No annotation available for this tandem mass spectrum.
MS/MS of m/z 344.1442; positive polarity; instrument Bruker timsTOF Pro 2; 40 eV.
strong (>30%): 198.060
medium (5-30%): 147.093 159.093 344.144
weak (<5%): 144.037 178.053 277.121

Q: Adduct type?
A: [M+H]+
Q: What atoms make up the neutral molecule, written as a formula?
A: C16H15F2N7
Q: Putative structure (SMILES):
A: FC(F)c1cc(N2CC(c3ncc(C4CC4)cn3)C2)n2ncnc2n1
